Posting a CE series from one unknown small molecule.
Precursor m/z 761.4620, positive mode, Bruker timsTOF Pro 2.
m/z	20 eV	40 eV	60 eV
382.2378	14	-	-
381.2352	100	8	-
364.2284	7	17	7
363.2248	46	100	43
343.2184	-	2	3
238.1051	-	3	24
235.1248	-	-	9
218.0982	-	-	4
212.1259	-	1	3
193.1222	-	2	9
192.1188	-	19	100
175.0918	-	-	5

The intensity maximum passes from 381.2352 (C21H31F2N2O2+) at low energy to 192.1188 (C12H15FN+) at high energy.
Adduct	[2M+H]+
Fragments	381.2352 C21H31F2N2O2+, 363.2248 C21H29F2N2O+, 192.1188 C12H15FN+
Formula	C21H30F2N2O2
Smiles	CCC1(O)CCC(NC(=O)N2CCC(C(F)c3ccccc3F)CC2)CC1
